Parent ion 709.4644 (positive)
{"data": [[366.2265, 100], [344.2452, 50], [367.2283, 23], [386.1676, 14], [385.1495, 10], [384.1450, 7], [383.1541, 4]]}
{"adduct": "[2M+Na]+", "formula": "C19H29N5O", "instrument": "Bruker timsTOF Pro 2", "collision_energy": "20 eV", "ccs": "259.6"}
